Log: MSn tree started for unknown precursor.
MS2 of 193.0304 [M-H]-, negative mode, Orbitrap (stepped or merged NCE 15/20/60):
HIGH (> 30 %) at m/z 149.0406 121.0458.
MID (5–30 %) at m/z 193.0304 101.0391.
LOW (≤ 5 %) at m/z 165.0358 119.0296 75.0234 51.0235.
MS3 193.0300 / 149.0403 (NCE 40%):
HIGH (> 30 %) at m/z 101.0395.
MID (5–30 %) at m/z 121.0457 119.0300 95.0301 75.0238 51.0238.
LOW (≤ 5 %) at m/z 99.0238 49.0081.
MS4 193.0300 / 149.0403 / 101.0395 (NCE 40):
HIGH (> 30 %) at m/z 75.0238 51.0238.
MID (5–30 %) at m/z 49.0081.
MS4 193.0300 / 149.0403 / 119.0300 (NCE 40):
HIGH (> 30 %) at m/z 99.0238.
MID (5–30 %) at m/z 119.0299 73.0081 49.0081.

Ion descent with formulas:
C10H6FO3-, minus CO2 gives C9H6FO-, minus CHFO gives C8H5-
C10H6FO3-, minus CO2 gives C9H6FO-, minus CH2O gives C8H4F-
Chemical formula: C10H7FO3
Please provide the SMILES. Cc1c(C(=O)O)oc2c(F)cccc12
